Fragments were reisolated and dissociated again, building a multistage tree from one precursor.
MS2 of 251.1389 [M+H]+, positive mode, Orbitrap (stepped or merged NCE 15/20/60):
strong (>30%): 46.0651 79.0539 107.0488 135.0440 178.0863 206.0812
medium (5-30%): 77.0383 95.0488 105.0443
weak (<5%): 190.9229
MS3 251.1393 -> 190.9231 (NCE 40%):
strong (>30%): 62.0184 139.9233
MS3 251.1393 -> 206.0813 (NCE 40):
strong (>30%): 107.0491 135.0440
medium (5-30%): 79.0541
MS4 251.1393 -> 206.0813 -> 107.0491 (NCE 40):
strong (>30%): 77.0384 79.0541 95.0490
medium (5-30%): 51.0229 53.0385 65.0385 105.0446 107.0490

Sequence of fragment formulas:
C13H19N2O3+ -(C2H7N)-> C11H12NO3+ -(C4H5NO2)-> C7H7O+
FORMULA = C13H18N2O3
SMILES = CC(NC(=O)c1ccoc1C1CC1)C(=O)N(C)C
